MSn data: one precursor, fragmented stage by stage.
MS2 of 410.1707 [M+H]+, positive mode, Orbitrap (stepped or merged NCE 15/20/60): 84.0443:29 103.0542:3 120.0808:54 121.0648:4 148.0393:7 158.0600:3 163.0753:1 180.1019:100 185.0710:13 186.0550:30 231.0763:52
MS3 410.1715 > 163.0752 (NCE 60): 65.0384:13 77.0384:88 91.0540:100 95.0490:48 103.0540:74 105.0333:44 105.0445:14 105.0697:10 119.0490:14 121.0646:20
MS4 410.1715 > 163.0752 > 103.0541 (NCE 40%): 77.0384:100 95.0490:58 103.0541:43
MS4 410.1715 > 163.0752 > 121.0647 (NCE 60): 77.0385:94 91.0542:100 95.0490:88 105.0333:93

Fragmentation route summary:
C22H24N3O5+ -(C12H13N3O3)-> C10H11O2+ -(C2H4O2)-> C8H7+
C22H24N3O5+ -(C12H13N3O3)-> C10H11O2+ -(C2H2O)-> C8H9O+
- What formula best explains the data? C22H23N3O5
- Class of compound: Amino acids, peptides, and analogues
- Best-matching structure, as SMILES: COC(=O)C(Cc1ccccc1)NC(=O)CCC1NC(=O)c2ccccc2NC1=O
